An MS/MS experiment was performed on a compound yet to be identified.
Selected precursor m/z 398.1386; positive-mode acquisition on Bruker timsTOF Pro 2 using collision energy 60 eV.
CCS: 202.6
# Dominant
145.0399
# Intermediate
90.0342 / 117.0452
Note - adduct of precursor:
[M+H]+
So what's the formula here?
C20H20ClN5O2
Enter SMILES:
O=C(CN1CCN(C(=O)c2cnn3ccccc23)CC1)Nc1ccccc1Cl
